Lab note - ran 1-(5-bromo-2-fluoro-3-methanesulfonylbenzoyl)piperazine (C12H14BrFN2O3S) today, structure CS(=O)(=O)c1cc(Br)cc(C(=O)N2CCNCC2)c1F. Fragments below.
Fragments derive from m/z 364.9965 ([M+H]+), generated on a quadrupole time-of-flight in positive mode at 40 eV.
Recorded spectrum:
Intense (over 30%) | 278.9126 [C8H5BrFO3S+]
Moderate (5 to 30%) | 199.9271 [C7H2BrFO+], 321.9549 [C10H10BrFNO3S+]
Faint (up to 5%) | 347.9701 [C12H12BrFNO3S+]
